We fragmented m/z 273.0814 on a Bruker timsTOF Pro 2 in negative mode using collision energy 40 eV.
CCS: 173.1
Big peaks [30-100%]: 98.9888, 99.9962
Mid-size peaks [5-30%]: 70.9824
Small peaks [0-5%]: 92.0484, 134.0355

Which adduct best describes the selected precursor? [M-H]-. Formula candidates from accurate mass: C13H14N4OS (-0.6 ppm), C14H20Cl2O (-1.6 ppm), C15H15ClN2O (+5.1 ppm); 32 CHNOPSFCl formulas within 10 ppm. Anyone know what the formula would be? C13H14N4OS. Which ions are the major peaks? 99.9962 C2H2N3S-. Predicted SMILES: C1(=O)C(Sc2nnc[nH]2)CCCN1c1ccccc1.
